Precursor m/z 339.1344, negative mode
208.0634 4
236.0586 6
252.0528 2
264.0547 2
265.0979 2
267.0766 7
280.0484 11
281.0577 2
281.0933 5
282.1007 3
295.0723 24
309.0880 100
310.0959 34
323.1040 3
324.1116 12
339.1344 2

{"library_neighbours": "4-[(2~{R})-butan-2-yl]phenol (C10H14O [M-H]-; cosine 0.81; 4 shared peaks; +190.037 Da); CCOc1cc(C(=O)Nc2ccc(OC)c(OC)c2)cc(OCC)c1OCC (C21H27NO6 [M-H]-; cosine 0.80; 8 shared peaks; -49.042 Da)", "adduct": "[M-H]-", "neutral_mass": "340.1423", "formula": "C19H20N2O4", "fragments": "324.1116 C18H16N2O4-, 310.0959 C17H14N2O4-, 309.0880 C17H13N2O4-, 295.0723 C16H11N2O4-, 267.0766 C15H11N2O3-", "smiles": "O(C)c1cc(-c2cn[nH]c2-c2ccc(OCC)cc2O)ccc1OC", "instrument": "Orbitrap ID-X", "collision_energy": "NCE 45%"}
